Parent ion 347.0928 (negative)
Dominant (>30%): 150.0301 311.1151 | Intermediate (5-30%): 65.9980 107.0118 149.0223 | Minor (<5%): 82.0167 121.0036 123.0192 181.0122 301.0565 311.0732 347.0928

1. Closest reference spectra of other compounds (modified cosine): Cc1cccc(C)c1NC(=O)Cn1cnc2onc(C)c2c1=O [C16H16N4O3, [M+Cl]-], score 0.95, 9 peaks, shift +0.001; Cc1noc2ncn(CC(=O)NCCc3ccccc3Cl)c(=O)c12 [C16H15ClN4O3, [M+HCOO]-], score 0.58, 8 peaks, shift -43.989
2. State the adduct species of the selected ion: [M+Cl]-
3. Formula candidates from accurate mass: C14H21N2O4P (-1.6 ppm), C12H24O7S (-2.8 ppm), C16H16N4O3 (+3.7 ppm); 19 CHNOPSFCl formulas within 5 ppm
4. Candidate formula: C16H16N4O3
5. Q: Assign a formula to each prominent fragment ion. 311.1151 C16H15N4O3-
6. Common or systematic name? N-(4-ETHYLPHENYL)-2-{3-METHYL-4-OXO-4H,5H-[1,2]OXAZOLO[5,4-D]PYRIMIDIN-5-YL}ACETAMIDE
7. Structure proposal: CCc1ccc(NC(=O)Cn2cnc3onc(C)c3c2=O)cc1
8. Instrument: Orbitrap ID-X
9. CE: merged NCE 15/20/60
